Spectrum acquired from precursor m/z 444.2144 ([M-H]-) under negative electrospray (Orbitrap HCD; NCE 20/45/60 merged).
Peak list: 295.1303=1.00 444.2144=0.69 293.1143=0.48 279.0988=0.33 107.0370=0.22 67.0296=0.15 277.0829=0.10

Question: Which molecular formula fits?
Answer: C24H27N7O2
Question: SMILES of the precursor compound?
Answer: COc1cccc(Nc2nc(N3CCN(c4ccccc4OC)CC3)nc3c2cnn3C)c1
